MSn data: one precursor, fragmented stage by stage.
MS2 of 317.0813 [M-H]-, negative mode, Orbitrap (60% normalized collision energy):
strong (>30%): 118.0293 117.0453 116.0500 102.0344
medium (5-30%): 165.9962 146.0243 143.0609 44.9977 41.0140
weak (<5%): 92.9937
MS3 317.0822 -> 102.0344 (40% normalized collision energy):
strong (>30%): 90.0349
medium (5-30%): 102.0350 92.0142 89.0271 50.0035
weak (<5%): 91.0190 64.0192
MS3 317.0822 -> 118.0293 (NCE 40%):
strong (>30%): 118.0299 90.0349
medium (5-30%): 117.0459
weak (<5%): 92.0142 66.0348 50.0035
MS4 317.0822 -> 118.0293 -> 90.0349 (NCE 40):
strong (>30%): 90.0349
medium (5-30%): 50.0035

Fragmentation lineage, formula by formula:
C13H13N6O2S- -(C6H9N5O2S)-> C7H4N-
Identify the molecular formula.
C13H14N6O2S
Output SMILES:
N#Cc1ccc(S(=O)(=O)NC2CCc3nnnn3CC2)cc1
Name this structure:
4-cyano-N-{5H,6H,7H,8H,9H-[1,2,3,4]tetrazolo[1,5-a]azepin-7-yl}benzene-1-sulfonamide
